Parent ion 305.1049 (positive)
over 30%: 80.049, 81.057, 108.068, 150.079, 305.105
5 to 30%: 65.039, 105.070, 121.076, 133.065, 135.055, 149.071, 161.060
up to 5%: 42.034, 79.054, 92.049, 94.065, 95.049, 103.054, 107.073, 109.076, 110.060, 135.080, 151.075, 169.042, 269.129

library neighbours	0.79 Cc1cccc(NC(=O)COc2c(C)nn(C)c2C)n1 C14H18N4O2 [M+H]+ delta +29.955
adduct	[M+H]+
neutral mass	304.0979
formula	C16H17ClN2O2
precursor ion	C16H18ClN2O2+
groups	amide; benzene ring; pyridine; aryl chloride
smiles	Cc1cccc(NC(=O)COc2c(C)cc(C)cc2Cl)n1
instrument	Orbitrap ID-X, MSn scans merged into one pseudo-MS2
collision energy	stepped or merged NCE 20/30/40/60
